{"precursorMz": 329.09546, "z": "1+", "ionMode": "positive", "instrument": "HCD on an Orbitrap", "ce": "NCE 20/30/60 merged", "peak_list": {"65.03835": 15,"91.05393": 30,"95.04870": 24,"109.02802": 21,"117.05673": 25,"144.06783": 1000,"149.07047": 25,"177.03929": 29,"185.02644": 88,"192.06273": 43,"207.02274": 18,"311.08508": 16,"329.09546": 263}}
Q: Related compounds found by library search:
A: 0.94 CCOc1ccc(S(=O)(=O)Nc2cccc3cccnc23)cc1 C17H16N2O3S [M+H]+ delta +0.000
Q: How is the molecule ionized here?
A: [M+H]+
Q: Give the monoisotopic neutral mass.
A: 328.0882
Q: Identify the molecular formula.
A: C17H16N2O3S
Q: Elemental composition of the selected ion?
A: C17H17N2O3S+
Q: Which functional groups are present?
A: methoxy; thioether; benzene ring
Q: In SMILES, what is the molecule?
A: COc1ccc(-c2noc(CSc3ccccc3)n2)cc1OC
